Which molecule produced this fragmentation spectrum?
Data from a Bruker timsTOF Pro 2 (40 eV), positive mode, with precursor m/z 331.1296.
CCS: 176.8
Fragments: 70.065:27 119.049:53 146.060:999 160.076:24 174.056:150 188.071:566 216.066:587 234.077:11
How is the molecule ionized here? [M+H]+. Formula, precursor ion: C17H19N2O5+. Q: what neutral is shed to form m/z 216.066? C5H9NO2. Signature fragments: 70.065 = pyrrolinium (proline/pyrrolidine immonium). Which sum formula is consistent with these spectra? C17H18N2O5. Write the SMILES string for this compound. N1(C(=O)c2nc(-c3ccc(OC)cc3)oc2C)CCCC1C(=O)O. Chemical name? 1-[2-(4-methoxyphenyl)-5-methyl-1,3-oxazole-4-carbonyl]pyrrolidine-2-carboxylic acid.
